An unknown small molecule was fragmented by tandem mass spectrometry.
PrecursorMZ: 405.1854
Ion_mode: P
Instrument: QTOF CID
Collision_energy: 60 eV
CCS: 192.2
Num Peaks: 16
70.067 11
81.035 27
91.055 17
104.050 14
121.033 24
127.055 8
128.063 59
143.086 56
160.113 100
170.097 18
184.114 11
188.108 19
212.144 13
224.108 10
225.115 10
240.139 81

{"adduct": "[M+H]+", "formula": "C21H28N2O4S", "rdbe": "9", "name": "4-methanesulfonyl-1-{2-[4-phenyl-5-(propan-2-yl)-1,3-oxazol-2-yl]pyrrolidin-1-yl}butan-1-one", "smiles": "CC(C)c1oc(C2CCCN2C(=O)CCCS(C)(=O)=O)nc1-c1ccccc1"}
